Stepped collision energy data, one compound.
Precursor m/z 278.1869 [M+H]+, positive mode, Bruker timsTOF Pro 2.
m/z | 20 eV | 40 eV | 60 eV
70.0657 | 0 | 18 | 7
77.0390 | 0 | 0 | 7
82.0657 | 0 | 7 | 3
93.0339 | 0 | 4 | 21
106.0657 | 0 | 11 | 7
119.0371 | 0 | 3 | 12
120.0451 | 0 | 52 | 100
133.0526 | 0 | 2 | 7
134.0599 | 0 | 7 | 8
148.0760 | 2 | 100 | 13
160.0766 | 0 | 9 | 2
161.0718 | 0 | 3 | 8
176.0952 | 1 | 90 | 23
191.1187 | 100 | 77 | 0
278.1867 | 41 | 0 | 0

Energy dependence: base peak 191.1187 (C11H15N2O+) at low CE -> 120.0451 (C7H6NO+) at high CE.
- Predicted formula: C15H23N3O2
- 2D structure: C1CN(CCC(=O)N(C)C)CCN1c1ccccc1O
